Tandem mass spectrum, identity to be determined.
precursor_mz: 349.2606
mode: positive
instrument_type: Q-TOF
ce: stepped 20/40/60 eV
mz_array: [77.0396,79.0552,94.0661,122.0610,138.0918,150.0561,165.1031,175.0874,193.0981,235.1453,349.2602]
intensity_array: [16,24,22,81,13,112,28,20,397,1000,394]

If [M+H]+ is correct, the neutral compound is 349.2606 - 1.0073 = 348.2533 Da.
We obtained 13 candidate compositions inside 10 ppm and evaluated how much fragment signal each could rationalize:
C12H32N10S +0.3 ppm, 96%
C19H32N4O2 +2.3 ppm, 100%
C14H33ClN8 +4.7 ppm, 96%
C12H29FN10O +6.7 ppm, 92%
C17H31F3N4 +9.3 ppm, 62%
Note: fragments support C19H32N4O2 best. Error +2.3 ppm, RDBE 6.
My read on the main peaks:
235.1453 C13H19N2O2+, loss of C6H14N2
193.0981 C10H13N2O2+, loss of C9H20N2
150.0561 C8H8NO2+, loss of C11H25N3
122.0610 C7H8NO+, loss of C12H25N3O
Structural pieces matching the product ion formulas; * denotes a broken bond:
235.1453 *CCN(CCC)C(=O)c1cc(CC)[nH]c(=O)c1
150.0561 *C(=O)c1cc(CC)[nH]c(=O)c1
122.0610 *c1cc(CC)[nH]c(=O)c1
Compound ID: 6-ethyl-N-[2-(4-ethylpiperazin-1-yl)ethyl]-2-oxo-N-propyl-1,2-dihydropyridine-4-carboxamide; molecular formula C19H32N4O2; SMILES N1(CC)CCN(CCN(CCC)C(=O)c2cc(CC)[nH]c(=O)c2)CC1
